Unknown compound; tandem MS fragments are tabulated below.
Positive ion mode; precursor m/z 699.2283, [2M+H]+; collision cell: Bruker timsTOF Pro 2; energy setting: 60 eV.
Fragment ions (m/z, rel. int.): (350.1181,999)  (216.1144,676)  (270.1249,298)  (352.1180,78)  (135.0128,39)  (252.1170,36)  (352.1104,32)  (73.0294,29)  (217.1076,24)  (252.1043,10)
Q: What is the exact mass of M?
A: 349.1096
Q: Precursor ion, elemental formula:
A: C32H39N6O8S2+
Q: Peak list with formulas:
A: 270.1249 C15H16N3O2+, 216.1144 C12H14N3O+, 135.0128 C4H7O3S+
Q: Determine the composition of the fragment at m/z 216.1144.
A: C12H14N3O+
Q: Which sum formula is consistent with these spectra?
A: C16H19N3O4S
Q: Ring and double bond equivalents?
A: 9
Q: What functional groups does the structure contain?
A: amide; sulfone; benzene ring; pyrimidine
Q: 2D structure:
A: CCc1cc(=O)[nH]c(-c2cccc(NC(=O)CCS(C)(=O)=O)c2)n1
